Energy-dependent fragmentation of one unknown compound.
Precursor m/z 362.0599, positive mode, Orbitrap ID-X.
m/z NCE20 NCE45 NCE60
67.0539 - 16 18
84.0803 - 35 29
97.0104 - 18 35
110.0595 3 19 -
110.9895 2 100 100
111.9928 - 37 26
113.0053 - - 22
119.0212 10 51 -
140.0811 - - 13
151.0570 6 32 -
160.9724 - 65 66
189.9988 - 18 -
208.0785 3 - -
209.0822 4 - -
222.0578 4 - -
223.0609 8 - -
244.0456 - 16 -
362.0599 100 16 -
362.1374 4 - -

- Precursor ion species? [M+Na]+
- Label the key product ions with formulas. 244.0456 C10H14NO2S2+, 189.9988 C6H8NO2S2+, 160.9724 C5H5O2S2+, 119.0212 C4H4N2NaO+, 97.0104 C5H5S+, 84.0803 C5H10N+, 67.0539 C5H7+
- What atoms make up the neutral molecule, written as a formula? C14H17N3O3S2
- Best-matching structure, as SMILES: Cc1ccc(S(=O)(=O)N2CCCC(Oc3ncccn3)C2)s1
